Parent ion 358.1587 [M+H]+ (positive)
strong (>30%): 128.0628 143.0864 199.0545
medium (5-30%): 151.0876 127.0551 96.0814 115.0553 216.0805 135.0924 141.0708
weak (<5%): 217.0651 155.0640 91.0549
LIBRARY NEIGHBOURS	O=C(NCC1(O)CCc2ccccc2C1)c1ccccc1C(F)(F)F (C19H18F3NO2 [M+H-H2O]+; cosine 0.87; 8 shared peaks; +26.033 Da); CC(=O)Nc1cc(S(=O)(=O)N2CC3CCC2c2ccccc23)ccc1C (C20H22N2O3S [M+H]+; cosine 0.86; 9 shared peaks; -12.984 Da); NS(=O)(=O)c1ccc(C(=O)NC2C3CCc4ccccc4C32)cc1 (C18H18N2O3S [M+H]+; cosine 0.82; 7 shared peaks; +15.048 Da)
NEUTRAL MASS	357.1511
FORMULA	C19H23N3O2S
FRAGMENTS	143.0864 C11H11+; 141.0708 C11H9+; 135.0924 C8H11N2+; 128.0628 C10H8+; 127.0551 C10H7+; 115.0553 C9H7+
SMILES	CC1CCCc2nc(S(=O)(=O)NCC3C4Cc5ccccc5C34)cn21
NAME	N-({1H,1aH,6H,6aH-cyclopropa[a]inden-1-yl}methyl)-5-methyl-5H,6H,7H,8H-imidazo[1,2-a]pyridine-2-sulfonamide
INSTRUMENT	Bruker timsTOF Pro 2
COLLISION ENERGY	40 eV
CCS	179.7
